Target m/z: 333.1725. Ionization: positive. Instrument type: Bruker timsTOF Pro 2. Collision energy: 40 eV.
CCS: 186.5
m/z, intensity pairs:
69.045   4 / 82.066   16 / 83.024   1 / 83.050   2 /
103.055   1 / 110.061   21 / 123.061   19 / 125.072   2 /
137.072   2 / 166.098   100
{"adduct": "[M+H]+", "formula": "C17H21FN4O2", "groups": "amide, tertiary amine, benzene ring, pyrrolidine, aryl fluoride", "smiles": "Cc1noc(C2CCN(CC(=O)NCc3ccc(C)c(F)c3)C2)n1", "name": "N-[(3-fluoro-4-methylphenyl)methyl]-2-[3-(3-methyl-1,2,4-oxadiazol-5-yl)pyrrolidin-1-yl]acetamide"}
